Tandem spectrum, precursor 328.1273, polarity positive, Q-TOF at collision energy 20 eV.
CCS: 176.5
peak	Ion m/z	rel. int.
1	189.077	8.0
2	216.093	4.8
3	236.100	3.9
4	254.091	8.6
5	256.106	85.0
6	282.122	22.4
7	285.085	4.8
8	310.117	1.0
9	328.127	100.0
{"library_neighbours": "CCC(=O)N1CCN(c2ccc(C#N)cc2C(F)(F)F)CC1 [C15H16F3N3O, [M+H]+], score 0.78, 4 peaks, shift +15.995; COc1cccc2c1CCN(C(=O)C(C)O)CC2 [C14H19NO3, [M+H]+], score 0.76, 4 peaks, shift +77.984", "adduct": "[M+H]+", "formula": "C15H16F3N3O2", "precursor_ion": "C15H17F3N3O2+", "name": "5-[4-(2-hydroxypropanoyl)piperazin-1-yl]-2-(trifluoromethyl)benzonitrile", "smiles": "CC(O)C(=O)N1CCN(c2ccc(C(F)(F)F)c(C#N)c2)CC1"}
